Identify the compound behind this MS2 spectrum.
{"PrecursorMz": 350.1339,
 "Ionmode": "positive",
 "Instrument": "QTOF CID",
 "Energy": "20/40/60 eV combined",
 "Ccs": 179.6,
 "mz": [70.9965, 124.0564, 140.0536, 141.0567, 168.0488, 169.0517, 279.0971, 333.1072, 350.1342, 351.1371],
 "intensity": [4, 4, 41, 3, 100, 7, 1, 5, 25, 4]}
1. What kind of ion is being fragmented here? [M+H]+
2. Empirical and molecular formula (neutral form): C17H20FN3O2S
3. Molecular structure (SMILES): O=C(c1sc(CCC)nc1C)N(CCC(N)=O)c1ccc(F)cc1
